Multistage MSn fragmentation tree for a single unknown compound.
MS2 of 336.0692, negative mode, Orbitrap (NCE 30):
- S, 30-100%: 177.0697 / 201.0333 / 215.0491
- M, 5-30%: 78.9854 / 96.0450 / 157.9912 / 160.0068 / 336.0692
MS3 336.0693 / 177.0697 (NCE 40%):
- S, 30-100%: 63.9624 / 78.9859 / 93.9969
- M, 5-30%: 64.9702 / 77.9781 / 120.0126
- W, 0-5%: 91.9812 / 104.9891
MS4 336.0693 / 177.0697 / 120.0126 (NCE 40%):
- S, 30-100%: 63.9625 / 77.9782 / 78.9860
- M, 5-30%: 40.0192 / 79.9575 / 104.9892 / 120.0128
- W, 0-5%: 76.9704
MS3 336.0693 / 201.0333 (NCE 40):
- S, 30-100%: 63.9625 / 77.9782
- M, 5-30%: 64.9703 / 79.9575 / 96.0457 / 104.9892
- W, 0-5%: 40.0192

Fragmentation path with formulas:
C11H18N3O5S2-, minus C5H5NO3S gives C6H13N2O2S-, minus C3H7N gives C3H6NO2S-
C11H18N3O5S2-, minus C4H9NO2S gives C7H9N2O3S-
adduct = [M-H]-
formula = C11H19N3O5S2
smiles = Cc1cc(CS(=O)(=O)N2CCN(S(C)(=O)=O)C(C)C2)on1
